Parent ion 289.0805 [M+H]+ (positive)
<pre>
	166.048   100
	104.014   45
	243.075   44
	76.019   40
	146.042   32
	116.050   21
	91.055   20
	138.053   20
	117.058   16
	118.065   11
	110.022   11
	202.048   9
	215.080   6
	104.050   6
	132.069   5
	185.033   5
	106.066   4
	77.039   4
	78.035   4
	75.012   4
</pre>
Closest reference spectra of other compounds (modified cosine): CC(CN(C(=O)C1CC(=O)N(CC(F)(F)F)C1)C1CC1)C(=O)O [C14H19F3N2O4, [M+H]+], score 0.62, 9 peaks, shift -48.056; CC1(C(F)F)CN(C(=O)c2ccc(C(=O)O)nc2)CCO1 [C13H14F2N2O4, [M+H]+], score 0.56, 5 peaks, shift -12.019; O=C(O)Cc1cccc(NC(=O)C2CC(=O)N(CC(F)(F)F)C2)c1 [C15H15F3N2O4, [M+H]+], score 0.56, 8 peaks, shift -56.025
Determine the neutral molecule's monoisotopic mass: 288.0722
Possible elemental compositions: C10H16F3O4P (-2.1 ppm), C12H11F3N2O3 (+3.6 ppm), C6H12F3N6O2P (+7.2 ppm), C8H18FN2O4PS (+8.1 ppm); 48 CHNOPSFCl formulas within 10 ppm
Which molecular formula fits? C12H11F3N2O3
Top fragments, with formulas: 243.075 C11H10F3N2O+; 166.048 C6H7F3NO+; 104.014 C6H2NO+
Losses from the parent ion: CH2O2 (formic acid (or H2O + CO)) to 243.075
Putative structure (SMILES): C=CCN(CC(F)(F)F)C(=O)c1ccnc(C(=O)O)c1
Which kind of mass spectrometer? Bruker timsTOF Pro 2
Collision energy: 40 eV
